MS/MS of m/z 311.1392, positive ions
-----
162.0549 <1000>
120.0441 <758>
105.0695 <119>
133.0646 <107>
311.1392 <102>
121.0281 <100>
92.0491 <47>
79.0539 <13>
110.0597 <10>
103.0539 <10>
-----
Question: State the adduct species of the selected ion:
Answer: [M+H]+
Question: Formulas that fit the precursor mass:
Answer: C18H18N2O3 (+0.6 ppm), C16H20F2N2S (+1.3 ppm), C8H16F2N8O3 (+1.9 ppm), C14H22F3O2P (+3.1 ppm); 21 CHNOPSFCl formulas within 5 ppm
Question: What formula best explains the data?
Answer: C18H18N2O3
Question: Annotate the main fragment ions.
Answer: 162.0549 C9H8NO2+, 120.0441 C7H6NO+, 105.0695 C8H9+
Question: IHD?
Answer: 11
Question: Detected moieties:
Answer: amide, benzene ring
Question: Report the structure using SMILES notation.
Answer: CC(=O)Nc1ccc(C(=O)NCC2COc3ccccc32)cc1
Question: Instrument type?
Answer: Orbitrap ID-X
Question: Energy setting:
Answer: NCE 20/30/60 merged
